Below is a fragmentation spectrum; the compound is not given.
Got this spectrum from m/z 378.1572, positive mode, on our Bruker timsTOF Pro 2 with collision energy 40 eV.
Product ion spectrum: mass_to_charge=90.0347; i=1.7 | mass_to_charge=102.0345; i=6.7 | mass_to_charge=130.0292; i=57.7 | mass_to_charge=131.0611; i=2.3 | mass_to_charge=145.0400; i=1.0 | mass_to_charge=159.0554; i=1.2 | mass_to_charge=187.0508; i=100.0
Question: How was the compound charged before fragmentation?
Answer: [M+H]+
Question: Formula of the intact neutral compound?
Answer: C20H19N5O3
Question: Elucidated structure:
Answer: Cc1noc(-c2ccccc2C(=O)N2CCN(C(=O)c3ccccn3)CC2)n1
